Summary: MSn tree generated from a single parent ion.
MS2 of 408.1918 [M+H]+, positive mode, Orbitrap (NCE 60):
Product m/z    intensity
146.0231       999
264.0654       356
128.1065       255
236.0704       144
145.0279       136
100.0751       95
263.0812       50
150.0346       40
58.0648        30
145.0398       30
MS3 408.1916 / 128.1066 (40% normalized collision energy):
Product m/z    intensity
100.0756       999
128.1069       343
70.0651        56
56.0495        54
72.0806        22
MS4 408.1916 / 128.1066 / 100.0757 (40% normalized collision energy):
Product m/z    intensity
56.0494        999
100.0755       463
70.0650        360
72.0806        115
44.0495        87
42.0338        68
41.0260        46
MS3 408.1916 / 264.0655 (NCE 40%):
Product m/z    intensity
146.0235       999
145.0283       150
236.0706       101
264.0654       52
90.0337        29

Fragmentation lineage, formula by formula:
C23H26N3O4+, minus C16H12N2O3 gives C7H14NO+, minus C2H4 gives C5H10NO+
C23H26N3O4+, minus C7H16N2O gives C16H10NO3+
Which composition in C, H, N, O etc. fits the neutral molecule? C23H25N3O4
Structure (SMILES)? C1COCCN1CCCNC(=O)c1ccccc1NC(=O)c1cc2ccccc2o1
Any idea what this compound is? N-(2-{[3-(morpholin-4-yl)propyl]carbamoyl}phenyl)-1-benzofuran-2-carboxamide
